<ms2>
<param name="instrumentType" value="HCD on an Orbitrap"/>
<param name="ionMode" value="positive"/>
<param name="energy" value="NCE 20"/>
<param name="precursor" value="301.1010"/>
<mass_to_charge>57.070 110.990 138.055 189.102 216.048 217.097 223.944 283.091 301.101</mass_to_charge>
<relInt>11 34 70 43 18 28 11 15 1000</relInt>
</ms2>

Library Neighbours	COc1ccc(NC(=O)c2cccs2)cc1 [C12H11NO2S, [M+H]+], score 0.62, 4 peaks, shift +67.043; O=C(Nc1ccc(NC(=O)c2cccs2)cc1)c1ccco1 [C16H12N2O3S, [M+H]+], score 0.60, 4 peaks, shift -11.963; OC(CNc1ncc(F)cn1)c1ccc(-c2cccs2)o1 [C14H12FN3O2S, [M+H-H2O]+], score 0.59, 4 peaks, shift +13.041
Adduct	[M+H]+
Candidate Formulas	C11H19F3N2S2 (-1.5 ppm), C16H16N2O2S (+1.6 ppm), C13H17FN2O3S (-2.2 ppm); 23 CHNOPSFCl formulas within 5 ppm
Formula	C16H16N2O2S
Fragments	189.102 C11H13N2O+; 110.990 C5H3OS+
Groups	amide; lactam; benzene ring; thiophene
Smiles	Cc1cc(NC(=O)c2ccsc2)ccc1N1CCCC1=O
